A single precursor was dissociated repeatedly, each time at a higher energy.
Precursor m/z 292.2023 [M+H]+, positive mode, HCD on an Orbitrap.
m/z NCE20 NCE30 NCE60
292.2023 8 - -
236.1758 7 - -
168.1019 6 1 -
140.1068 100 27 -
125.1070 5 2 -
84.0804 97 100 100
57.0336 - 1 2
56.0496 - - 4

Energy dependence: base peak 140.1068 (C8H14NO+) at low CE -> 84.0804 (C5H10N+) at high CE.
Fragments: 140.1068 C8H14NO+, 84.0804 C5H10N+
Formula: C16H25N3O2
Smiles: CCC(=O)N1CCCCC1c1nc(C2CCCCC2)no1
